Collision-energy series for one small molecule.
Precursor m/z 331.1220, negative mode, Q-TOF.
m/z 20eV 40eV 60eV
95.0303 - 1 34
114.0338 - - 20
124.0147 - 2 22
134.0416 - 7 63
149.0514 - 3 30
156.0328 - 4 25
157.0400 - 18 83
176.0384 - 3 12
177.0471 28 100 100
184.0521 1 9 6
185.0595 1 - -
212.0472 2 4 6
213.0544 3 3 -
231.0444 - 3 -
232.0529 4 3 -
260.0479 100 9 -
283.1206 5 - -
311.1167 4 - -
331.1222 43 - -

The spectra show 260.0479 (C12H7FN3O3-) as the strongest signal at low energy, with 177.0471 (C9H6FN2O-) taking its place at high energy.
Adduct	[M-H]-
Fragments	260.0479 C12H7FN3O3-, 177.0471 C9H6FN2O-, 157.0400 C9H5N2O-, 156.0328 C9H4N2O-, 149.0514 C8H6FN2-, 134.0416 C8H5FN-, 114.0338 C8H4N-, 95.0303 C6H4F-
Formula	C16H17FN4O3
Smiles	O=C(CNC(=O)N1CCCC1)Nc1nc(-c2ccccc2F)co1
Name	N-[4-(2-fluorophenyl)-1,3-oxazol-2-yl]-2-[(pyrrolidine-1-carbonyl)amino]acetamide
